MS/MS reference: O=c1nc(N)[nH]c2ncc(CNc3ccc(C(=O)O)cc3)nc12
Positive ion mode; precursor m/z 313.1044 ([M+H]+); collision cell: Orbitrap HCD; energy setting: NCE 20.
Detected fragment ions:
strong (>30%): 176.057 [C7H6N5O+] 295.094 [C14H11N6O2+] 313.104 [C14H13N6O3+]
medium (5-30%): 120.044 [C7H6NO+] 269.114 [C13H13N6O+]
